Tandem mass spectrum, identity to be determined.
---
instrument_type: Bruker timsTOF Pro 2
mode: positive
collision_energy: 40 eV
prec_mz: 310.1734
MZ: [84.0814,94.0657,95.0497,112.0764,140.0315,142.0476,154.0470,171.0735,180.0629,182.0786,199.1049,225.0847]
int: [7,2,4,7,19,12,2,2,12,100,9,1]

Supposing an [M+H]+ ion, M works out to 310.1734 - 1.0073 = 309.1661 Da.
19 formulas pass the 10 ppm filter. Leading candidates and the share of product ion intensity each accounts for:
C11H27N5OS2 +1.4 ppm, 97%
C16H21F2N3O +2.8 ppm, 100%
C10H23N5O6 +4.2 ppm, 90%
C11H24FN5O2S +8.6 ppm, 93%
Fragment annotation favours C16H21F2N3O, with a +2.8 ppm error and RDBE of 7.
Identify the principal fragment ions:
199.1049 C10H13F2N2+, loss of C6H9NO
182.0786 C10H10F2N+, loss of C6H12N2O
180.0629 C10H8F2N+, loss of C6H14N2O
142.0476 C7H6F2N+, loss of C9H16N2O
140.0315 C7H4F2N+, loss of C9H18N2O
Structural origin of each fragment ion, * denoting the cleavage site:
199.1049 *NC1CCN(c2c(F)cccc2F)C1
182.0786 *C1CCN(c2c(F)cccc2F)C1
180.0629 *C1CCN(c2c(F)cccc2F)C1
The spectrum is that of 2-amino-N-[1-(2,6-difluorophenyl)pyrrolidin-3-yl]cyclopentane-1-carboxamide, C16H21F2N3O, SMILES NC1CCCC1C(=O)NC1CCN(c2c(F)cccc2F)C1.
